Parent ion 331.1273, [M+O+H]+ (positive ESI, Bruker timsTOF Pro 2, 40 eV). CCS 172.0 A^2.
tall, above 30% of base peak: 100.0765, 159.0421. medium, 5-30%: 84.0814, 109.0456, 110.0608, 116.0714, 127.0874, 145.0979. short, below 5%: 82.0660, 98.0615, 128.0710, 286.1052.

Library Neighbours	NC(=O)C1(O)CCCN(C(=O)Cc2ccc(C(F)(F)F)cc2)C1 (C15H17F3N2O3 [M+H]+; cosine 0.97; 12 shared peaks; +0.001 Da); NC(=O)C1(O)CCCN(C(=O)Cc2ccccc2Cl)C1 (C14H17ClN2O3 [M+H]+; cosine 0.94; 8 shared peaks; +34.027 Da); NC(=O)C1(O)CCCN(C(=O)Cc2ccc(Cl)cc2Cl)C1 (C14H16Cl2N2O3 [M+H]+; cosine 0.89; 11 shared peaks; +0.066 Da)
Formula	C17H18N2O4
Name	5-[5-(4-methoxyphenyl)-1,3-oxazole-4-carbonyl]-5-azaspiro[2.4]heptan-7-ol
Smiles	COc1ccc(-c2ocnc2C(=O)N2CC(O)C3(CC3)C2)cc1
